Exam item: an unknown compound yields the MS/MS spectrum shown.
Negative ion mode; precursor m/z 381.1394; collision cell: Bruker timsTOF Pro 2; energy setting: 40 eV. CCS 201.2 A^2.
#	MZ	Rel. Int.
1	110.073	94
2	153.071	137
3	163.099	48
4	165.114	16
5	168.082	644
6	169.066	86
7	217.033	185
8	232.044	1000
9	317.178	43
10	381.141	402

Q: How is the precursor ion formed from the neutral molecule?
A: [M-H]-
Q: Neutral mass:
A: 382.1463
Q: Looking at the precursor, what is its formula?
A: C20H21N4O2S-
Q: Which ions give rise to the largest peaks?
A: 232.044 C12H10NO2S-; 217.033 C12H9O2S-; 163.099 C8H11N4-; 153.071 C12H9-; 110.073 C5H8N3-
Q: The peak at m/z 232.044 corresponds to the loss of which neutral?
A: C8H11N3
Q: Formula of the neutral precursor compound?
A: C20H22N4O2S
Q: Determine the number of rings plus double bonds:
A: 12
Q: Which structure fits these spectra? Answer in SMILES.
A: CCc1nc2n(n1)CC(NS(=O)(=O)c1ccc(-c3ccccc3)cc1)CC2
